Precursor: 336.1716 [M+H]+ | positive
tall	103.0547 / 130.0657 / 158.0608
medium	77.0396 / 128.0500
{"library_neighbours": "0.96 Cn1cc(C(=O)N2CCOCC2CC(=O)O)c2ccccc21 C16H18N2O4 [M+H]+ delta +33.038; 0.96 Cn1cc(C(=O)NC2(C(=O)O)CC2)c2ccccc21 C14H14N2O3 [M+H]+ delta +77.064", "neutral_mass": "335.1634", "candidate_formulas": "C13H26F4NO2P (+1.8 ppm), C20H21N3O2 (+2.8 ppm), C10H19F2N9O2 (+4.0 ppm), C15H19F2N7 (-8.0 ppm), C13H26N3O5P (+9.9 ppm); 36 CHNOPSFCl formulas within 10 ppm", "formula": "C20H21N3O2", "fragments": "158.0608 C10H8NO+; 130.0657 C9H8N+; 128.0500 C9H6N+; 103.0547 C8H7+; 77.0396 C6H5+", "diagnostic_ions": "130.0657 = indolylmethyl (quinolinium), 77.0396 = phenyl", "groups": "amide, phenol, aniline nitrogen, benzene ring, indole, piperazine", "smiles": "Cn1cc(C(=O)N2CCN(c3ccccc3O)CC2)c2ccccc21", "instrument": "Bruker timsTOF Pro 2", "collision_energy": "60 eV", "ccs": "185.2"}
